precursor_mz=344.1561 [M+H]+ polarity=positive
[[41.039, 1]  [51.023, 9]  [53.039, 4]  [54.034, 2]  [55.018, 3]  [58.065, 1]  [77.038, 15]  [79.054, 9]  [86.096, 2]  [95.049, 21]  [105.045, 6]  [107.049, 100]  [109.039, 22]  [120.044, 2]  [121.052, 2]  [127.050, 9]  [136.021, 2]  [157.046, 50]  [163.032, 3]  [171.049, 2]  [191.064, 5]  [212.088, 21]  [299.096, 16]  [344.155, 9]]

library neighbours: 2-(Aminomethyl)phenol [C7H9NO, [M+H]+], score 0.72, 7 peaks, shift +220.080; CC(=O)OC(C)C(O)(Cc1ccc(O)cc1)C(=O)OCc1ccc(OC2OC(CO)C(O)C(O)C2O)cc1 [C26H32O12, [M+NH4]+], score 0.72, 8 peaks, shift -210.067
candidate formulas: C19H19F2N3O (-2.3 ppm), C12H25NO10 (+2.8 ppm), C21H23ClFN (-4.3 ppm); 25 CHNOPSFCl formulas within 5 ppm
formula: C19H19F2N3O
fragments: 299.096 C17H13F2N2O+; 212.088 C11H12F2NO+; 157.046 C8H7F2O+; 107.049 C7H7O+; 95.049 C6H7O+
diagnostic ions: 107.049 = hydroxybenzyl, 77.038 = phenyl
smiles: Cc1nc2ccccc2n1C1CN(Cc2ccc(OC(F)F)cc2)C1
instrument: Orbitrap ID-X, MSn scans merged into one pseudo-MS2
collision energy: merged NCE 20/30/40/60
